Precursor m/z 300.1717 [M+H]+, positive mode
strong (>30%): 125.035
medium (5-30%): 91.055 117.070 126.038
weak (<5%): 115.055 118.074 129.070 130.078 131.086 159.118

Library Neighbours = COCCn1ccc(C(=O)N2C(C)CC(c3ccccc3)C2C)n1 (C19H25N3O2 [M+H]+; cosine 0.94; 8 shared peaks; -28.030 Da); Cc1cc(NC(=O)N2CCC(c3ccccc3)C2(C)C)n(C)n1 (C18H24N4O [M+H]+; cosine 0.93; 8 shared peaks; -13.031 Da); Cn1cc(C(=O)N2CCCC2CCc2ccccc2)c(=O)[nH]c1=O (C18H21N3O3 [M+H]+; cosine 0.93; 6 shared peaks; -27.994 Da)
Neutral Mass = 299.1634
Candidate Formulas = C17H21N3O2 (+3.5 ppm), C11H23F2N3O4 (-4.1 ppm), C12H22ClN7 (+6.4 ppm), C14H25N3O2S (-7.8 ppm); 22 CHNOPSFCl formulas within 10 ppm
Formula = C17H21N3O2
Diagnostic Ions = 91.055 = benzyl/tropylium
Groups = amide, benzene ring, pyrrolidine, pyrazole
Smiles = Cn1nc(C(=O)N2CC(c3ccccc3)CC2(C)C)cc1O
Instrument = Bruker timsTOF Pro 2
Collision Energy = 40 eV
Ccs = 173.7
